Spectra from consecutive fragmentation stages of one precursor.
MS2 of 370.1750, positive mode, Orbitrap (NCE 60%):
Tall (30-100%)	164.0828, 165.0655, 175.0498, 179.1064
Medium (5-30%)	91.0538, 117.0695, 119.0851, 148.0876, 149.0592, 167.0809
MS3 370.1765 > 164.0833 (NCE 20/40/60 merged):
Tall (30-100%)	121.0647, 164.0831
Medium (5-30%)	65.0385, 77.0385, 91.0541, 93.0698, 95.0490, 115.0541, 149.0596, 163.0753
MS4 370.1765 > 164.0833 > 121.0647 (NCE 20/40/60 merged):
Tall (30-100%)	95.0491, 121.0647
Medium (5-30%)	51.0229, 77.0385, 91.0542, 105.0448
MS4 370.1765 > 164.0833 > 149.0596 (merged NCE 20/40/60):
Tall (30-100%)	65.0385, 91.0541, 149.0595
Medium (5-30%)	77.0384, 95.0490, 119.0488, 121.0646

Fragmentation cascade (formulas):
C20H24N3O4+ -(C10H12N3O2)-> C10H12O2+ -(C2H3O)-> C8H9O+
C20H24N3O4+ -(C10H12N3O2)-> C10H12O2+ -(CH3)-> C9H9O2+
{"adduct": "[M+H]+", "formula": "C20H23N3O4", "smiles": "COc1cc(C)c(C(C)NC(=O)c2ccc3[nH]c(=O)n(C)c3c2)cc1OC", "name": "N-[1-(4,5-dimethoxy-2-methylphenyl)ethyl]-3-methyl-2-oxo-2,3-dihydro-1H-1,3-benzodiazole-5-carboxamide"}
